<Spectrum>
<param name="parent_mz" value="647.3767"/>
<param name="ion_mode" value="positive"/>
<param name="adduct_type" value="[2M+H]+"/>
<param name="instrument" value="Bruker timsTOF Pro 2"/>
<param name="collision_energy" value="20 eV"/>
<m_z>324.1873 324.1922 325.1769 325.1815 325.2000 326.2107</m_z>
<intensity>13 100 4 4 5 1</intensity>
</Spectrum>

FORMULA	C16H25N3O4
